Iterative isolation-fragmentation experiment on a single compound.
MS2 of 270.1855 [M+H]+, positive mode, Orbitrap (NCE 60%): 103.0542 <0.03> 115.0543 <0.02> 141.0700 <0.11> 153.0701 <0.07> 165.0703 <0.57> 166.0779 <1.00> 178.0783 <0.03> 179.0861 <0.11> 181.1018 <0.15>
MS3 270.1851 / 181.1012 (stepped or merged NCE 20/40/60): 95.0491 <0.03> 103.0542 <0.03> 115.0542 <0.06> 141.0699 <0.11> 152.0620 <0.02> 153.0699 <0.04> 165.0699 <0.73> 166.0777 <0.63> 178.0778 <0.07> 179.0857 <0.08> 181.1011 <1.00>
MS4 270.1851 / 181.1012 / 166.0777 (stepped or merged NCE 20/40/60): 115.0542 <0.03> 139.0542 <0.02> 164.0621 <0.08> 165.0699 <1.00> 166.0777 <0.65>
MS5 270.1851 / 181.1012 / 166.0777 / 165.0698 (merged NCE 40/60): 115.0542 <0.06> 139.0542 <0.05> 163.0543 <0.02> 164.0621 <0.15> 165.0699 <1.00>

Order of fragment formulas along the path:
C18H24NO+, minus C4H11NO gives C14H13+, minus CH3 gives C13H10+, minus H gives C13H9+
{"formula": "C18H23NO", "class": "Diphenylmethanes", "smiles": "Cc1ccccc1C(OCCN(C)C)c1ccccc1", "name": "Lopac-O-3752"}
